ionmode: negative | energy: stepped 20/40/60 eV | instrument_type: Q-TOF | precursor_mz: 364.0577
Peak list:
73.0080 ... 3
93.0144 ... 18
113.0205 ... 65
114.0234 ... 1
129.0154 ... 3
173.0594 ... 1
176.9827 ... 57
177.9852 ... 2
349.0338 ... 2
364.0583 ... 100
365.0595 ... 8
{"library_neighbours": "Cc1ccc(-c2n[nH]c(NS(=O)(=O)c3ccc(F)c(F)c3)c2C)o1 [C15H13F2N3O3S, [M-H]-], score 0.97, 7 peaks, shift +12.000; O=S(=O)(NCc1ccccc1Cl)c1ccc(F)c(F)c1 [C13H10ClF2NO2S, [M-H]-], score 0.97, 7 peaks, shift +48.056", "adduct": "[M-H]-", "formula": "C16H13F2N3O3S", "name": "3,5-difluoro-N-[3-(2-methoxyphenyl)-1H-pyrazol-5-yl]benzene-1-sulfonamide", "smiles": "COc1ccccc1-c1cc(NS(=O)(=O)c2cc(F)cc(F)c2)[nH]n1"}
